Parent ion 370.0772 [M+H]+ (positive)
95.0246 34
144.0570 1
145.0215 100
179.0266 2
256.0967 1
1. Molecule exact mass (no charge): 369.0692
2. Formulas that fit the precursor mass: C16H14ClF2N3O3 (+2.0 ppm), C15H17FN3O3PS (-3.5 ppm), C20H17ClNO2P (+3.7 ppm), C12H15N7O3S2 (+5.8 ppm), C22H12ClN3O (+8.2 ppm); 139 CHNOPSFCl formulas within 10 ppm
3. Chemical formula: C16H14ClF2N3O3
4. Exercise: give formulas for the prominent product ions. 95.0246 C4H3N2O+
5. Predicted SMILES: O=C(O)C1CN(C(=O)c2cnn(C(F)F)c2)CC1c1ccc(Cl)cc1
6. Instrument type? Bruker timsTOF Pro 2
7. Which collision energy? 40 eV
8. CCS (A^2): 186.0
